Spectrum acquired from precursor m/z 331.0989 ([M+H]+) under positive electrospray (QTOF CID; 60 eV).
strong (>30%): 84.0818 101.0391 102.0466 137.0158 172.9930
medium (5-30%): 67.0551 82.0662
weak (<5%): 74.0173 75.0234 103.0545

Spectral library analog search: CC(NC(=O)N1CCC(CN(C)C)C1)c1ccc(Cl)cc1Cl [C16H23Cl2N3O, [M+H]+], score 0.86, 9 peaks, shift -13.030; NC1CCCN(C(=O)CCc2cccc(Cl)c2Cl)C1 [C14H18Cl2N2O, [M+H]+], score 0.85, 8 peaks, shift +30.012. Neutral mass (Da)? 330.0902. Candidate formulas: C9H9F3N10O (+1.0 ppm), C8H20Cl2N8S (+2.3 ppm), C15H20Cl2N2O2 (+4.4 ppm), C11H15F5N4S (-6.5 ppm); 79 CHNOPSFCl formulas within 10 ppm. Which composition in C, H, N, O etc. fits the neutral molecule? C15H20Cl2N2O2. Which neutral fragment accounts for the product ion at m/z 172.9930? C7H14N2O2. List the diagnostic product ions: 84.0818 = tetrahydropyridinium (piperidine type). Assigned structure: C(=O)(COC1CCNCC1)NC(C)c1ccc(Cl)cc1Cl.
